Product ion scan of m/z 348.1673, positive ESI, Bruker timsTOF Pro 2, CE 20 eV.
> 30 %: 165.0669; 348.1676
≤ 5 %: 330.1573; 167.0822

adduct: [M+H]+
candidate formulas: C16H21N5O4 (+1.9 ppm), C13H25ClF3N3O2 (+3.7 ppm), C11H21F4N5O3 (+5.7 ppm), C13H27F2NO5S (+6.4 ppm); 47 CHNOPSFCl formulas within 10 ppm
formula: C16H21N5O4
groups: amide; pyrazole
smiles: Cc1c(C(=O)NC2COCC2Oc2cnn(C)c2)nn2c1OCCC2
